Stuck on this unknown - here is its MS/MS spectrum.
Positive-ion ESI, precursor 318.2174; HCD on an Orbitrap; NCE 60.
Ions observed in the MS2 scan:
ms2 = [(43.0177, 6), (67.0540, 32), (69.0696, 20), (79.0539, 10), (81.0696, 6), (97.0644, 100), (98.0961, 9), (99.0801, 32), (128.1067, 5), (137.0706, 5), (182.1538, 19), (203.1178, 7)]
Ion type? [M+H]+
Formula: C18H27N3O2
What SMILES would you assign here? O=c1ccc(C2CC2)nn1C1CCN(CC2CCOCC2)CC1
